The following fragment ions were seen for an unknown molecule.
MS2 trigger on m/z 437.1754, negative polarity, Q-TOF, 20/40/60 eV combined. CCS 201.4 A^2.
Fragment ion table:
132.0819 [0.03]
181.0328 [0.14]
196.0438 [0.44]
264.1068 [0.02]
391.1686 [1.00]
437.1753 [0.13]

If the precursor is [M+HCOO]-, then M = 437.1754 - 44.9982 = 392.1772 Da.
Mass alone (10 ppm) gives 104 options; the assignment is C20H28N2O4S, error +0.6 ppm, RDBE 8.
What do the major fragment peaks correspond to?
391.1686 C20H27N2O4S-, loss of formic acid from the adduct (CH2O2)
196.0438 C9H10NO2S-, loss of C12H19NO4
181.0328 C9H9O2S-, loss of C12H20N2O4
132.0819 C9H10N-, loss of C12H19NO6S
Explained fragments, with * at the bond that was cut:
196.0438 *N(*)S(=O)(=O)c1ccc2c(c1)CCC2
181.0328 *S(=O)(=O)c1ccc2c(c1)CCC2
Taken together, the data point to c12ccc(S(=O)(=O)N3CCC(C(=O)NCC4CCOC4)CC3)cc1CCC2 (C20H28N2O4S).
Other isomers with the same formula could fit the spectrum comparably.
